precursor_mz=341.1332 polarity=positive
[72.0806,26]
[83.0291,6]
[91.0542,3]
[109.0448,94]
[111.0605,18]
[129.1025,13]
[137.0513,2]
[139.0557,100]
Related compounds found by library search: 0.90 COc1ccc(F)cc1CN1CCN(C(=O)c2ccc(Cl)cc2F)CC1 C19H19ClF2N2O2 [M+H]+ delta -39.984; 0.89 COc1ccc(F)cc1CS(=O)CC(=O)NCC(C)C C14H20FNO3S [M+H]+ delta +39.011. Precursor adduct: [M+H]+. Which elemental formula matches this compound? C16H21FN2O3S. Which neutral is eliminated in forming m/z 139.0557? C8H14N2O2S. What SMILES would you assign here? COc1ccc(F)cc1CSCC(=O)NCC(=O)N1CCCC1. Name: 2-{[(5-fluoro-2-methoxyphenyl)methyl]sulfanyl}-N-[2-oxo-2-(pyrrolidin-1-yl)ethyl]acetamide. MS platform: Bruker timsTOF Pro 2. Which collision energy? 40 eV. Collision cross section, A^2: 170.0.
